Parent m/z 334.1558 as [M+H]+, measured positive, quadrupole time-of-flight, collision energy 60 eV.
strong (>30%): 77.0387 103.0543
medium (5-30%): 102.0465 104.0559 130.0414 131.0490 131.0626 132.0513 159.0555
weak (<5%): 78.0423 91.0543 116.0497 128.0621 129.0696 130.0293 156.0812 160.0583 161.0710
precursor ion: C20H20N3O2+
formula: C20H19N3O2
rdbe: 13
smiles: O=C(Cc1n[nH]c(=O)c2ccccc12)Nc1cccc2c1CCCC2
